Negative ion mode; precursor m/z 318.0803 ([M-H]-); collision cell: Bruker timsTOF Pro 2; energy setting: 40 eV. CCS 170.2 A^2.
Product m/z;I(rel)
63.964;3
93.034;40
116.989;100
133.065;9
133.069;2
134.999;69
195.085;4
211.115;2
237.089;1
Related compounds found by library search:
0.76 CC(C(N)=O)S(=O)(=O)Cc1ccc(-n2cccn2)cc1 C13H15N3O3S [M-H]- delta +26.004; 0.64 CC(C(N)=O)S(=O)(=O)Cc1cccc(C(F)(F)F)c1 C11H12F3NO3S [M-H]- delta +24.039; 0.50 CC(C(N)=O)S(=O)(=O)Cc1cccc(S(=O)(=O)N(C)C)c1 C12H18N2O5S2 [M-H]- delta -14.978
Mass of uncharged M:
319.0878
Formula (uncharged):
C16H17NO4S
Peak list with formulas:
134.999 C3H5NO3S-; 116.989 C3H3NO2S-; 93.034 C6H5O-
Q: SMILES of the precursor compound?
CC(C(N)=O)S(=O)(=O)Cc1ccccc1Oc1ccccc1
